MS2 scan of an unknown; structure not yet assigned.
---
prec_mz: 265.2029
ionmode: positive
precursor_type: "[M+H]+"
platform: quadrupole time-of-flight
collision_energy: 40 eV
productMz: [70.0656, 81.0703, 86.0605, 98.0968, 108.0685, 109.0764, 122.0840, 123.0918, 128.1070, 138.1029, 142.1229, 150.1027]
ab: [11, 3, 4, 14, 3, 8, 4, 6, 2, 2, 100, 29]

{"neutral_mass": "264.1950", "precursor_ion": "C14H25N4O+", "fragments": "150.1027 C8H12N3+; 142.1229 C8H16NO+; 123.0918 C7H11N2+; 122.0840 C7H10N2+; 109.0764 C6H9N2+; 98.0968 C6H12N+; 86.0605 C4H8NO+; 70.0656 C4H8N+", "formula": "C14H24N4O", "rdbe": "5", "groups": "tertiary amine, aniline nitrogen, morpholine, pyrimidine", "name": "N-[2-(2,2-dimethylmorpholin-4-yl)ethyl]-2,6-dimethylpyrimidin-4-amine", "smiles": "O1CCN(CCNc2cc(C)nc(C)n2)CC1(C)C"}
